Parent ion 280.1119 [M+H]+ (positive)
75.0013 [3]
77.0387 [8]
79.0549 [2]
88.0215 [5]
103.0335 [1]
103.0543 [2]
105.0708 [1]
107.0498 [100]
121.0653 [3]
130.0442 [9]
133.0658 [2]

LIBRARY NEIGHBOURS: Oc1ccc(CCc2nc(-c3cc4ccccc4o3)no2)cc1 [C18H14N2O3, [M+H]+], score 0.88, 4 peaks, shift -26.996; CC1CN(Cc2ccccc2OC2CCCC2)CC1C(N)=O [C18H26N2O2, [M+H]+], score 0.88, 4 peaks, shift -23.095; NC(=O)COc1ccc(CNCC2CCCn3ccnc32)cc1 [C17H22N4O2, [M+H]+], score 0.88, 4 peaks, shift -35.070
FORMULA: C13H17N3O2S
PRECURSOR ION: C13H18N3O2S+
GROUPS: phenol; alcohol; benzene ring
SMILES: CCc1nsc(NC(CO)Cc2ccc(O)cc2)n1
INSTRUMENT: Bruker timsTOF Pro 2
COLLISION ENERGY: 40 eV
CCS: 163.0
